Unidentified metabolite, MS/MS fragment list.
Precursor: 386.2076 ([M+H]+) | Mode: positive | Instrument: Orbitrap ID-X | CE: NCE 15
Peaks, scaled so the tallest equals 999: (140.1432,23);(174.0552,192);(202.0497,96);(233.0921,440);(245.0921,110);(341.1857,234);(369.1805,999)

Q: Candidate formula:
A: C21H27N3O4
Q: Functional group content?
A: amide, imide, benzene ring
Q: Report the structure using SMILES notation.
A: Cc1ccc2c(c1)C(=O)N(CC(=O)N(CCC1CCCCC1)CC(N)=O)C2=O
